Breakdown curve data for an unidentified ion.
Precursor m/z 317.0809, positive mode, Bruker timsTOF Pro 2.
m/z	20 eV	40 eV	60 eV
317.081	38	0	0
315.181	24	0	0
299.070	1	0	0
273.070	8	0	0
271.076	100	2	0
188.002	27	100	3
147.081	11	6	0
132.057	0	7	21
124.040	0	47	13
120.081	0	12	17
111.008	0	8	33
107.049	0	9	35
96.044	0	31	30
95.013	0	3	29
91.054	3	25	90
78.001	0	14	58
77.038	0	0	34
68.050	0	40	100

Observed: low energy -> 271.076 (C11H15N2O4S+) base peak; high energy -> 68.050 (C4H6N+) base peak.
1. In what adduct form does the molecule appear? [M+H]+
2. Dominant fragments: 271.076 C11H15N2O4S+; 188.002 C6H6NO4S+; 124.040 C6H6NO2+; 111.008 C5H3O3+; 96.044 C5H6NO+; 95.013 C5H3O2+; 78.001 CH4NOS+; 77.038 C6H5+
3. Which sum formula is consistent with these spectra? C12H16N2O6S
4. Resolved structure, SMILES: CNS(=O)(=O)c1ccc(C(=O)N2CCC(C)(C(=O)O)C2)o1
